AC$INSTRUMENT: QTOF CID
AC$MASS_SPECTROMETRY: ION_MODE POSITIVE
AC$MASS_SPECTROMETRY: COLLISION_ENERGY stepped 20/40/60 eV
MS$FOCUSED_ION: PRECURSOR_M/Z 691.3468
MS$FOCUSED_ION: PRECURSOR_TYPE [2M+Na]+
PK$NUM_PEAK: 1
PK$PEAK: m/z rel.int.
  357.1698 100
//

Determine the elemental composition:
C20H22N4O
